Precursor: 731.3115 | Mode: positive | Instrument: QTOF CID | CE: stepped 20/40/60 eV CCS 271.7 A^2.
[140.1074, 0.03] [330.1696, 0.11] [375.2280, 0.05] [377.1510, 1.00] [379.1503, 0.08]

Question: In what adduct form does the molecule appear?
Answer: [2M+Na]+
Question: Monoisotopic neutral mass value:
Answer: 354.1613
Question: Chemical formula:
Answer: C17H26N2O4S
Question: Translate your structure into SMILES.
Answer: COC1(CC(=O)Nc2ccc(S(=O)(=O)N(C)C(C)C)cc2)CCC1
